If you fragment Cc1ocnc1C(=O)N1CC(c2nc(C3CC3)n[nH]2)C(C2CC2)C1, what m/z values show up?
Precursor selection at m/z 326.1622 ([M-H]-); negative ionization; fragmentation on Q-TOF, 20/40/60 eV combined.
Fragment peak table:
326.1618  100 "C17H20N5O2-"; 217.1456  61 "C12H17N4-"; 174.1029  27 "C10H12N3-"; 284.1532  5 "C15H18N5O-"
188.1198  4 "C11H14N3-"; 215.1299  3 "C12H15N4-"; 134.0731  2 "C7H8N3-"
